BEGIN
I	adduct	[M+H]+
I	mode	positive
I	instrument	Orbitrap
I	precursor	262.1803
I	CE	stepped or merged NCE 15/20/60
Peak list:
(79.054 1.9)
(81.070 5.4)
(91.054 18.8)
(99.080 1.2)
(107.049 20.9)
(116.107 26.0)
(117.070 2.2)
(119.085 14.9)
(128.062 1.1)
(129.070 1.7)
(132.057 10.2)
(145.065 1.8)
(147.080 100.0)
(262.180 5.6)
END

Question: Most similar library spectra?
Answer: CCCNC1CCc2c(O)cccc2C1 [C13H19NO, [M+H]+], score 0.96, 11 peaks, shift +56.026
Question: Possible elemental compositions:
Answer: C16H23NO2 (+0.6 ppm), C9H23N7S (-2.1 ppm), C13H24FNO3 (-3.8 ppm), C11H24ClN5 (+3.8 ppm)
Question: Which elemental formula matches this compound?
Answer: C16H23NO2
Question: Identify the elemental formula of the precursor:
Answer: C16H24NO2+
Question: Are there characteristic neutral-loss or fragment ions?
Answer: 107.049 = hydroxybenzyl, 91.054 = benzyl/tropylium
Question: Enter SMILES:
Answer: Oc1ccc2c(c1)C(NC1CCC(O)CC1)CCC2
